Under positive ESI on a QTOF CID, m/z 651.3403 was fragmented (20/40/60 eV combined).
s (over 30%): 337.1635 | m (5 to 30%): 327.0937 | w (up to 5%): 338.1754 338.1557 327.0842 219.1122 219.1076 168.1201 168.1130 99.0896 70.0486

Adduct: [2M+Na]+
Fragments: 337.1635 C17H22N4NaO2+
Formula: C17H22N4O2
Rdbe: 9
Name: 1-{4-[3-(3-phenyl-1,2,4-oxadiazol-5-yl)propyl]piperazin-1-yl}ethan-1-one
Smiles: CC(=O)N1CCN(CCCc2nc(-c3ccccc3)no2)CC1
